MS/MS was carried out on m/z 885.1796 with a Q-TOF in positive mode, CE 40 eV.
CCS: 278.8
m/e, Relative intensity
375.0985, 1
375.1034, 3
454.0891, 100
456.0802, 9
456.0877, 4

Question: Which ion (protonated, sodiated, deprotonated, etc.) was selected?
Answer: [2M+Na]+
Question: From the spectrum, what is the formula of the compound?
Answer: C20H21N3O4S2
Question: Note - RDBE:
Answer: 12
